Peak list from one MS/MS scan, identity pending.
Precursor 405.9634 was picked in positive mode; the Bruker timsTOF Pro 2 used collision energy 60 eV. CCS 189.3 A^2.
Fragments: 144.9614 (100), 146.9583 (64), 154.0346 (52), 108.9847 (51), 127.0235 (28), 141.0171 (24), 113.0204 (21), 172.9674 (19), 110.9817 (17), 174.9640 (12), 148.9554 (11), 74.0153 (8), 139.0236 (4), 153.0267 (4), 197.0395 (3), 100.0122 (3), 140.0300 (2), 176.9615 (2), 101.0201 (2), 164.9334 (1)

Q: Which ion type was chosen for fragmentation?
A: [M+H]+
Q: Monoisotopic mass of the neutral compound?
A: 404.9553
Q: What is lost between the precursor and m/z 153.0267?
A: C7H5Cl2NO3S
Q: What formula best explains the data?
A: C14H7Cl2F2N3O3S
Q: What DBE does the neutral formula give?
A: 11
Q: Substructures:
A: aniline nitrogen; sulfonamide; benzene ring; aryl fluoride; aryl chloride
Q: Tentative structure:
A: O=S(=O)(Nc1nnc(-c2ccc(F)c(F)c2)o1)c1cc(Cl)cc(Cl)c1
Q: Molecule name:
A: 3,5-dichloro-N-[5-(3,4-difluorophenyl)-1,3,4-oxadiazol-2-yl]benzene-1-sulfonamide
